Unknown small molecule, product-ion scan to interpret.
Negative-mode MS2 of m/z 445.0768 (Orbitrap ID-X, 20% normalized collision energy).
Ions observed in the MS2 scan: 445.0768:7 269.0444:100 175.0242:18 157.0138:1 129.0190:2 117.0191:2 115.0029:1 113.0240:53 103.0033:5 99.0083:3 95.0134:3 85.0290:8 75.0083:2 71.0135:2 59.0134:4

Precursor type [M-H]-; M(neutral) = 445.0768 + 1.0073 = 446.0841 Da.
With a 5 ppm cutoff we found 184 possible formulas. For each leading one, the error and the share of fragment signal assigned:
C13H22N2O13S -0.4 ppm, 100%
C15H19N4O10P +0.4 ppm, 100%
C21H18O11 -1.9 ppm, 100%
Fragment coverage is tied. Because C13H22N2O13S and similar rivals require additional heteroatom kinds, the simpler C21H18O11 is chosen (-1.9 ppm; RDBE 13).
Going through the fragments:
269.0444 C15H9O5-, loss of an anhydro-hexuronic acid (C6H8O6)
175.0242 C6H7O6-, loss of C15H10O5; glucuronate minus water
113.0240 C5H5O3-, loss of C16H12O8; hexuronic-acid or hexose ring fragment
103.0033 C3H3O4-, loss of C18H14O7
99.0083 C4H3O3-, loss of C17H14O8
85.0290 C4H5O2-, loss of C17H12O9
59.0134 C2H3O2-, loss of C19H14O9; acetate or sugar cross-ring ion
Possible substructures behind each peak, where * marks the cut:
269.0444 *Oc1cc(O)c2c(=O)cc(-c3ccc(O)cc3)oc2c1
175.0242 *C1OC(C(=O)O)C(O)C(O)C1O
103.0033 *OC(C(=O)O)C(*)O
Where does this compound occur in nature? Tanacetum parthenium, Scutellaria baicalensis, Scutellaria albida, Salvia fruticosa and 59 more
Annotated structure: apigenin-7-O-glucuronide (C21H18O11), c12cc(OC3OC(C(=O)O)C(O)C(O)C3O)cc(O)c1c(=O)cc(-c1ccc(O)cc1)o2
